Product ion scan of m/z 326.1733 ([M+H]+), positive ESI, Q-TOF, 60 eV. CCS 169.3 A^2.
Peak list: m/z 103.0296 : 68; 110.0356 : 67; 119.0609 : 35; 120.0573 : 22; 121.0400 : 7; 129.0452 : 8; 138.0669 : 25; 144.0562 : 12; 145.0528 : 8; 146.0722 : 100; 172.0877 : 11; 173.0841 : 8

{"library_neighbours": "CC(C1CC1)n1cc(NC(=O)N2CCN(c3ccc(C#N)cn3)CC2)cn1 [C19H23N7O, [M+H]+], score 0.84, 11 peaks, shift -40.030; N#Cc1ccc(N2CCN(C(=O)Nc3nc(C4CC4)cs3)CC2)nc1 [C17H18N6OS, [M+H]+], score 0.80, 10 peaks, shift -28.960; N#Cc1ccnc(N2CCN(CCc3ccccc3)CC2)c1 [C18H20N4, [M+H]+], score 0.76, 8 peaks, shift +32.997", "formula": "C16H19N7O", "fragments": "146.0722 C8H8N3+; 110.0356 C4H4N3O+; 103.0296 C6H3N2+", "smiles": "CCn1cc(NC(=O)N2CCN(c3ccc(C#N)cn3)CC2)cn1"}
